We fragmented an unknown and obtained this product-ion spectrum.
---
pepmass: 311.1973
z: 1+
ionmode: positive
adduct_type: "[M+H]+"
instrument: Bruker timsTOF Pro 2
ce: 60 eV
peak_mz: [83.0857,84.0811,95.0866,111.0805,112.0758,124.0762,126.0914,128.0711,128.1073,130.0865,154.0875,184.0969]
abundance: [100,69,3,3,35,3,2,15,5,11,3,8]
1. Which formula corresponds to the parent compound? C16H26N2O4
2. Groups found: carboxylic acid; amide; piperidine
3. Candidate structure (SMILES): O=C(O)C1CCCN(C(=O)CCNC(=O)C2CCCCC2)C1
